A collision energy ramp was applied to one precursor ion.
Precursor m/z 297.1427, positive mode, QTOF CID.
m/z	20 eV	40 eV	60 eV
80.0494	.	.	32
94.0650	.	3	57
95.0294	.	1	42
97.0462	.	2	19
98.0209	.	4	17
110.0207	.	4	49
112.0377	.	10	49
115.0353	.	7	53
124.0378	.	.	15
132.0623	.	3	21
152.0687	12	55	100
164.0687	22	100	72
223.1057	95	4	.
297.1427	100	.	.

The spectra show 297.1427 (C12H20F3N2O3+) as the strongest signal at low energy, with 152.0687 (C6H9F3N+) taking its place at high energy.
Q: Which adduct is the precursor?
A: [M+H]+
Q: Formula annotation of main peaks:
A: 223.1057 C9H14F3N2O+, 164.0687 C7H9F3N+, 152.0687 C6H9F3N+, 132.0623 C6H8F2N+, 124.0378 C4H5F3N+, 115.0353 C6H5F2+, 112.0377 C3H5F3N+, 110.0207 C3H3F3N+
Q: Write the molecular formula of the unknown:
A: C12H19F3N2O3
Q: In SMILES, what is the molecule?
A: C(C)OCC(=O)N1CC(NC(C)=O)CCC1C(F)(F)F
